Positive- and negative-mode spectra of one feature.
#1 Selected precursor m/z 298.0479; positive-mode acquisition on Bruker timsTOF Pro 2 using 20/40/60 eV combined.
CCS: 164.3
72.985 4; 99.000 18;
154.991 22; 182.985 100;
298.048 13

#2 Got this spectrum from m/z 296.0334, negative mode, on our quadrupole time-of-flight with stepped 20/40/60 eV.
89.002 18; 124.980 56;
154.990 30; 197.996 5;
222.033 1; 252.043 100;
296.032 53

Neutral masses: 297.0406 from 298.0479 as [M+H]+; 297.0407 from 296.0334 as [M-H]-.
Formula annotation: C13H12ClNO5
Fragmentation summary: from the [M+H]+ precursor, 182.985 C8H4ClO3+, 154.991 C7H4ClO2+, 99.000 C5H4Cl+
Structure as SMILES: O=C(O)C1CCN(C(=O)c2cc(Cl)c3c(c2)OCO3)C1
Proposed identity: 1-(7-chloro-1,3-dioxaindane-5-carbonyl)pyrrolidine-3-carboxylic acid
